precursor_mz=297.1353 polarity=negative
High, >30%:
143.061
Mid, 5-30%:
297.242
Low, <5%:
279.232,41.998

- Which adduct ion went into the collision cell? [M-H]-
- Formula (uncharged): C16H18N4O2
- Give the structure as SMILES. O=C(NCC(=O)N1CCCC1)Nc1ccc2cnccc2c1
- Instrument: Orbitrap ID-X
- Collision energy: NCE 30%
